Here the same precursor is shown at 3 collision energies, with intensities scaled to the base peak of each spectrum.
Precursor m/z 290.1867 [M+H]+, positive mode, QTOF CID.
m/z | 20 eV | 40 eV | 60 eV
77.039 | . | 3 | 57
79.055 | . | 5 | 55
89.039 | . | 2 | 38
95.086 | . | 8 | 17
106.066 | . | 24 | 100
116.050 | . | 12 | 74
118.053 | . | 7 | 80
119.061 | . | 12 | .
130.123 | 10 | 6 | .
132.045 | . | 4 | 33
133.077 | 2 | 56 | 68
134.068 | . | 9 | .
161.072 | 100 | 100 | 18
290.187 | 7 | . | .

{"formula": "C16H23N3O2", "smiles": "Cc1ccc(-c2n[nH]cc2CNCC2(CO)CCCC2)o1"}
